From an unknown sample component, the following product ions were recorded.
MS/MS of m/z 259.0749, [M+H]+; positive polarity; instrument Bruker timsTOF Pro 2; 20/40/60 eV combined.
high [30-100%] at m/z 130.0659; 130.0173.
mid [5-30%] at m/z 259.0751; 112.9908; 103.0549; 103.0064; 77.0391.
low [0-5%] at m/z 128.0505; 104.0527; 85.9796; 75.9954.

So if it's [M+H]+, the molecule itself is 259.0749 - 1.0073 = 258.0676 Da.
Tolerance 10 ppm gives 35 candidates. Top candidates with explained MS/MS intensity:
C8H8F2N6O2 -0.2 ppm, 82%
C13H11ClN4 +1.5 ppm, 98%
C9H12FN4O2P -2.2 ppm, 98%
C10H12ClFN4O -2.9 ppm, 97%
C6H13F2N4O3P -6.6 ppm, 89%
Candidate C13H11ClN4 preferred (+1.5 ppm, RDBE 10); candidates such as C9H12FN4O2P achieve the same coverage only with more heteroatom kinds.
The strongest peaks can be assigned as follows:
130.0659 C9H8N+, loss of C4H4ClN3
130.0173 C4H5ClN3+, loss of C9H7N
112.9908 C4H2ClN2+, loss of C9H10N2
103.0549 C8H7+, loss of C5H5ClN4
77.0391 C6H5+, loss of C7H7ClN4; phenyl
Assign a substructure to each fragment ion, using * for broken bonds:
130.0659 *C(C)c1ccc(C#N)cc1
130.0173 *Nc1ncc(Cl)cn1
112.9908 *c1ncc(Cl)cn1
103.0549 *c1ccc(C(*)C)cc1
Confirmed: CC(Nc1ncc(Cl)cn1)c1ccc(C#N)cc1 (C13H11ClN4).
Isomers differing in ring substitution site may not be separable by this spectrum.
